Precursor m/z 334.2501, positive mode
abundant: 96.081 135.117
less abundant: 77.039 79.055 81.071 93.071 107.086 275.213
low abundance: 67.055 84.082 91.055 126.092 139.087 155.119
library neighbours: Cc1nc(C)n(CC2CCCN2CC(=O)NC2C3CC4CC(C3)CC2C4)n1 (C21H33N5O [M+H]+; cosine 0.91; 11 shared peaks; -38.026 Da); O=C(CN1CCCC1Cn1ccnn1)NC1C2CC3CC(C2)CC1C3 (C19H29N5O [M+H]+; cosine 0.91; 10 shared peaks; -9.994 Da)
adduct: [M+H]+
candidate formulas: C16H32FN3O3 (+0.2 ppm), C19H31N3O2 (+3.6 ppm), C16H35N3O2S (-6.5 ppm), C12H28FN9O (+8.2 ppm); 10 CHNOPSFCl formulas within 10 ppm
formula: C19H31N3O2
groups: amide; tertiary amine; piperidine
smiles: NC(=O)CC1CCCCN1CC(=O)NC1C2CC3CC(C2)CC1C3
name: N-(adamantan-2-yl)-2-[2-(carbamoylmethyl)piperidin-1-yl]acetamide
instrument: Bruker timsTOF Pro 2
collision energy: 60 eV
ccs: 189.4
